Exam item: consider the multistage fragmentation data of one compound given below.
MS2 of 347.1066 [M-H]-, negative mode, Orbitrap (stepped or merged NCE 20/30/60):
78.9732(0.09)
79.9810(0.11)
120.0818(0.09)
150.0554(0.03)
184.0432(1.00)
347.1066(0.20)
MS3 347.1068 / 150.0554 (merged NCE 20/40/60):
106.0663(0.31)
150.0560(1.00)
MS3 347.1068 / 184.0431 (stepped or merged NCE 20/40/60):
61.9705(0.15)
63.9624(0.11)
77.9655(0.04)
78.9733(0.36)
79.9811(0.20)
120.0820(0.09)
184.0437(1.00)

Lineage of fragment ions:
C17H19N2O4S-, minus C9H11NO2S gives C8H8NO2-
C17H19N2O4S-, minus C9H9NO2 gives C8H10NO2S-
{"formula": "C17H20N2O4S", "smiles": "Cc1ccc(C)cc1S(=O)(=O)NCC(Cc1ccccn1)C(=O)O"}
